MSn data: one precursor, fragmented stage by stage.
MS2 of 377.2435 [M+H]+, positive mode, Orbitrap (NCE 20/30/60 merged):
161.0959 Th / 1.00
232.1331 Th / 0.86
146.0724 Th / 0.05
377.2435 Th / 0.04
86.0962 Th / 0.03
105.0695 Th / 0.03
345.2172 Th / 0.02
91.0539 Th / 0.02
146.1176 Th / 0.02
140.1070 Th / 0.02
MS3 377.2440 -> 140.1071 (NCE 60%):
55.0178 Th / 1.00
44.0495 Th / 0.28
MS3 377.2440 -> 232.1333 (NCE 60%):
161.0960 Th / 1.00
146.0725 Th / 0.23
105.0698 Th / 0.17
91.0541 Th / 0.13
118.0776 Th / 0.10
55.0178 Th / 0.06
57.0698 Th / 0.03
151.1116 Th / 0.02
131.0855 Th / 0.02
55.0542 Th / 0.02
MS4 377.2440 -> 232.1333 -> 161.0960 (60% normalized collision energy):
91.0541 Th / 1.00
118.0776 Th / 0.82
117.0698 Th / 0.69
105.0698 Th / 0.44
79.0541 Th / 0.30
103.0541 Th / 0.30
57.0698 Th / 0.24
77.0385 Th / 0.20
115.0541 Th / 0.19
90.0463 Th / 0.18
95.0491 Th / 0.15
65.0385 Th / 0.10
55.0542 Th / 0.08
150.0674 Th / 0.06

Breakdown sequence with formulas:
C21H33N2O4+ -(C13H19NO3)-> C8H14NO+
C21H33N2O4+ -(C7H15NO2)-> C14H18NO2+ -(C3H5NO)-> C11H13O+
Q: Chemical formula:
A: C21H32N2O4
Q: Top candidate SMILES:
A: COC(=O)C(CC(C)C)NC(=O)CCNC(=O)c1ccc(C(C)(C)C)cc1
